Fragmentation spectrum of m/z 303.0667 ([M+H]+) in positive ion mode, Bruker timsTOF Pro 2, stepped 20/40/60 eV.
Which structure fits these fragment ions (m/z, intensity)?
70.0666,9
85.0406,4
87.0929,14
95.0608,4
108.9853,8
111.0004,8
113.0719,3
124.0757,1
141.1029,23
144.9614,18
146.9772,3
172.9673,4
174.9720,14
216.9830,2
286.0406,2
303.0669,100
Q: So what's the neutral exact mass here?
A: 302.0589
Q: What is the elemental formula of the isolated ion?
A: C13H17Cl2N2O2+
Q: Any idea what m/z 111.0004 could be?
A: C6H4Cl+
Q: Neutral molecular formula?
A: C13H16Cl2N2O2
Q: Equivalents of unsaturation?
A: 6
Q: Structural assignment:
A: c1c(Cl)cc(Cl)cc1OCCC(=O)N1CCC(N)C1
